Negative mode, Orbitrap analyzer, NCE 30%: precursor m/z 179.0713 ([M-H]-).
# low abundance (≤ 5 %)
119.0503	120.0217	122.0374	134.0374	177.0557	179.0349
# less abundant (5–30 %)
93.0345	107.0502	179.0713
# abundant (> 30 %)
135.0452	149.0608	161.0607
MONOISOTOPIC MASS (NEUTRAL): 180.0786. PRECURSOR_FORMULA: C10H11O3-. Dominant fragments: 161.0607 C10H9O2-, 149.0608 C9H9O2-, 135.0452 C8H7O2-, 107.0502 C7H7O-, 93.0345 C6H5O-. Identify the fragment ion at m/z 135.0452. C8H7O2-. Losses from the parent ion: H2O (water) to 161.0607; CH2O (formaldehyde) to 149.0608. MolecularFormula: C10H12O3. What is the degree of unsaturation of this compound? 5. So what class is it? Organic oxygen compounds > Organooxygen compounds > Carbonyl compounds. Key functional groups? ketone; phenol; alcohol; benzene ring. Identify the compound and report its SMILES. CC(=O)c1ccc(O)c(CCO)c1.
